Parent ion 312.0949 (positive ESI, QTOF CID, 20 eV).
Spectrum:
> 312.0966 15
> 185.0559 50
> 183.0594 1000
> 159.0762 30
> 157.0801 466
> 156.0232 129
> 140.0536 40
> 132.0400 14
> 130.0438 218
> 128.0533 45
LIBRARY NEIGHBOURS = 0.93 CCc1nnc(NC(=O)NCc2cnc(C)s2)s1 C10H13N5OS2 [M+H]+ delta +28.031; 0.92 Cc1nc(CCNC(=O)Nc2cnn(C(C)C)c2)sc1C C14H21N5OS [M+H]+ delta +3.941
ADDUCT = [M+H]+
NEUTRAL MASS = 311.0875
FORMULA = C12H17N5OS2
FRAGMENTS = 183.0594 C8H11N2OS+, 157.0801 C7H13N2S+, 156.0232 C5H6N3OS+, 130.0438 C4H8N3S+, 128.0533 C6H10NS+
RDBE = 7
SMILES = c1nc(C(C)CNC(=O)Nc2nnc(CC)s2)sc1C
